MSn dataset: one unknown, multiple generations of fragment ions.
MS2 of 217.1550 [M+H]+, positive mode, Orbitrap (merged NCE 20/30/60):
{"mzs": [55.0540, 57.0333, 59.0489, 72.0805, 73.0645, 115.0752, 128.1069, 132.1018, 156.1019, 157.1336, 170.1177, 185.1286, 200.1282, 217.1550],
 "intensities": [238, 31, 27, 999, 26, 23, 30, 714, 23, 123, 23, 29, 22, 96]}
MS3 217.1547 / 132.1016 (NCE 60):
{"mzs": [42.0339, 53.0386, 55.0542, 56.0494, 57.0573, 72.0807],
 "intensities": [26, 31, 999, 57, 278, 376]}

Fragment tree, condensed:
C10H21N2O3+, minus C4H7NO gives C6H14NO2+
Predicted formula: C10H20N2O3. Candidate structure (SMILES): COC(=O)C(NC(=O)C(C)CN)C(C)C.
